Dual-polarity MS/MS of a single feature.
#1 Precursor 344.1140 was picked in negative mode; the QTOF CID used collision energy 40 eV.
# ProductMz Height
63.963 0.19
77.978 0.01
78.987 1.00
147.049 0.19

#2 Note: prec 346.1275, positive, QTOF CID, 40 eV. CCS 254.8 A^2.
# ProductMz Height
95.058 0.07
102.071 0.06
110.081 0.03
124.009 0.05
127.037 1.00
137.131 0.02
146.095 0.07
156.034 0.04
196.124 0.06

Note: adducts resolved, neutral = 345.1213 from 344.1140 as [M-H]-; 345.1202 from 346.1275 as [M+H]+.
1. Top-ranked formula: C16H21F2NO3S
2. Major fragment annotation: from the [M+H]+ precursor, 127.037 C7H5F2+
3. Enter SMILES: CCC(NC(=O)CS(=O)(=O)C1CCCC1)c1cc(F)ccc1F
4. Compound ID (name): 2-(cyclopentanesulfonyl)-N-[1-(2,5-difluorophenyl)propyl]acetamide
